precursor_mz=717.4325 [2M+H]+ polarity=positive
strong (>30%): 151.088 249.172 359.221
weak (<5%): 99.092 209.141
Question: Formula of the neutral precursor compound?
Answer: C18H26N6O2
Question: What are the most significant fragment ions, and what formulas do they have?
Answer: 249.172 C13H21N4O+; 209.141 C10H17N4O+; 151.088 C8H11N2O+
Question: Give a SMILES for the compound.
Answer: Cc1n[nH]c(C(C)C)c1C(=O)N1CCN(C)C(c2nc(C3CC3)no2)C1
Question: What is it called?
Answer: 2-(3-cyclopropyl-1,2,4-oxadiazol-5-yl)-1-methyl-4-[3-methyl-5-(propan-2-yl)-1H-pyrazole-4-carbonyl]piperazine
Question: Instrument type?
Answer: Bruker timsTOF Pro 2
Question: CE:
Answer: 20/40/60 eV combined
Question: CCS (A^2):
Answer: 264.9
